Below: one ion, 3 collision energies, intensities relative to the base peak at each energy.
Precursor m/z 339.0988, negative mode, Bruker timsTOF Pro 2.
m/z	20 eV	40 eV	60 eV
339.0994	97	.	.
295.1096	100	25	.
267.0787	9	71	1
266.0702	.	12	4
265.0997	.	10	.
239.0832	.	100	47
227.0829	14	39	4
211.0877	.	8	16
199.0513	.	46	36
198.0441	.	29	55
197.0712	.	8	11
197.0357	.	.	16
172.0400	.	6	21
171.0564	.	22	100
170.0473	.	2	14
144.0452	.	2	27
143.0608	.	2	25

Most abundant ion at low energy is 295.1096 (C17H15N2O3-); at high energy it is 171.0564 (C10H7N2O-).
Question: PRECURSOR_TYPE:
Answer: [M-H]-
Question: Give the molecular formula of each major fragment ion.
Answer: 295.1096 C17H15N2O3-; 267.0787 C15H11N2O3-; 266.0702 C15H10N2O3-; 239.0832 C14H11N2O2-; 227.0829 C13H11N2O2-; 211.0877 C13H11N2O-; 199.0513 C11H7N2O2-; 198.0441 C11H6N2O2-
Question: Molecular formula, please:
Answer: C18H16N2O5
Question: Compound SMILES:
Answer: O=C(O)C1CC1C(=O)Nc1cccc(-c2ccc3c(c2)OCCO3)n1
